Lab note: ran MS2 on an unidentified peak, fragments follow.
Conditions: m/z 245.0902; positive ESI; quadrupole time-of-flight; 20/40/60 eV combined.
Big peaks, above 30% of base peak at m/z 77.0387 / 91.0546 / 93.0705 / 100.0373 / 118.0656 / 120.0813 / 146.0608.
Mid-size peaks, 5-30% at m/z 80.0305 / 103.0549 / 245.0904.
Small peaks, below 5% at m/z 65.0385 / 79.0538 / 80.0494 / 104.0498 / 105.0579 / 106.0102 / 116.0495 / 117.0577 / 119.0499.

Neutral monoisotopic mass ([M+H-CH3OH]+): 245.0902 + 31.0189 = 276.1091 Da
Filtering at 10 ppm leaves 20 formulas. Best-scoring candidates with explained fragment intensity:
C12H15F3N2O2 +2.1 ppm, 100%
C10H12N8O2 +3.0 ppm, 83%
C8H17N6O3P -3.0 ppm, 86%
C9H17ClN6O2 -3.7 ppm, 86%
C14H16N2O4 -6.8 ppm, 87%
C14H16N2O4 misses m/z 80.0305; C12H15F3N2O2 gets it as C2H4F2N+.
Since C12H15F3N2O2 explains more fragment intensity than any rival, it was chosen (+2.1 ppm, RDBE 5).
Reading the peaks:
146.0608 C9H8NO+, loss of C2H4F3N
120.0813 C8H10N+, loss of C3H2F3NO
100.0373 C2H5F3N+, loss of C9H7NO
91.0546 C7H7+, loss of C4H5F3N2O; benzyl/tropylium
77.0387 C6H5+, loss of C5H7F3N2O; phenyl
Substructures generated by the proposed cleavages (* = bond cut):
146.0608 *Cc1ccc(CNC(*)=O)cc1
120.0813 *Cc1ccc(CN*)cc1
100.0373 *NCC(F)(F)F
77.0387 *c1ccc(*)cc1
Confirmed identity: 1-{[4-(methoxymethyl)phenyl]methyl}-3-(2,2,2-trifluoroethyl)urea, C12H15F3N2O2, COCc1ccc(CNC(=O)NCC(F)(F)F)cc1
